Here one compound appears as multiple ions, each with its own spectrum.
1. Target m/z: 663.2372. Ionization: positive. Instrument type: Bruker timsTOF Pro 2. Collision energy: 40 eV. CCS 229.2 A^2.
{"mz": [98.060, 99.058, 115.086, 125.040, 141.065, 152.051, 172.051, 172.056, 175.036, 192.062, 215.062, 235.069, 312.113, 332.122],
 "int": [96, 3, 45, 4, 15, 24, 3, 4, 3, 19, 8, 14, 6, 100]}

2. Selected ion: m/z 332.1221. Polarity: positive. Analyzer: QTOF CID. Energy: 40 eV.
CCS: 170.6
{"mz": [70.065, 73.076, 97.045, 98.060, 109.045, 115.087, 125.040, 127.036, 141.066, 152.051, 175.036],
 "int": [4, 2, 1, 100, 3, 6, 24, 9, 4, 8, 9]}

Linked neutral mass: 331.1150 from 663.2372 as [2M+H]+; 331.1148 from 332.1221 as [M+H]+
Formula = C14H16F3N3O3
Fragments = from the [M+H]+ precursor, 175.036 C8H6F3O+, 152.051 C8H7FNO+, 127.036 C7H5F2+, 125.040 C7H6FO+, 98.060 C5H8NO+
Smiles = CN1CC(NC(=O)NCc2cc(F)ccc2OC(F)F)CC1=O
Name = 1-{[2-(difluoromethoxy)-5-fluorophenyl]methyl}-3-[(3S)-1-methyl-5-oxopyrrolidin-3-yl]urea
